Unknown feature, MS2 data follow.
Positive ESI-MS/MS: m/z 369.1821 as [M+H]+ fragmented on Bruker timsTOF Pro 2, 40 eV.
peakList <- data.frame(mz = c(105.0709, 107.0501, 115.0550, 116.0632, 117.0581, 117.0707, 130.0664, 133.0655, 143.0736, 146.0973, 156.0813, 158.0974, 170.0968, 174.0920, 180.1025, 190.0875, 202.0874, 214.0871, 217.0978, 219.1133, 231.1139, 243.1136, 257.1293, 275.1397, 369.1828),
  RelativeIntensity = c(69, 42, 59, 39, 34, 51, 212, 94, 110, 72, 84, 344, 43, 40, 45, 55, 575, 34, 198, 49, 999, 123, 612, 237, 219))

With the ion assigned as [M+H]+, the free molecule has mass 369.1821 - 1.0073 = 368.1748.
At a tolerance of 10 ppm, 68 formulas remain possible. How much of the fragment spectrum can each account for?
C14H24N8O2S +1.4 ppm, 100%
C21H24N2O4 +3.3 ppm, 100%
C16H25ClN6O2 +5.6 ppm, 100%
Tied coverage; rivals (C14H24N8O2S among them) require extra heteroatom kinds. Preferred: C21H24N2O4, +3.3 ppm, RDBE 11.
Working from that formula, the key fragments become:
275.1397 C15H19N2O3+, loss of C6H6O
257.1293 C15H17N2O2+, loss of C6H8O2
243.1136 C14H15N2O2+, loss of C7H10O2
231.1139 C13H15N2O2+, loss of C8H10O2
217.0978 C12H13N2O2+, loss of C9H12O2
202.0874 C12H12NO2+, loss of C9H13NO2
158.0974 C11H12N+, loss of C10H13NO4
143.0736 C10H9N+, loss of C11H16NO4
130.0664 C9H8N+, loss of C12H17NO4
In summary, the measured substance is O=C1OCCN1c1cccc2c1CCN(CC(O)COc1ccccc1)C2, of composition C21H24N2O4.
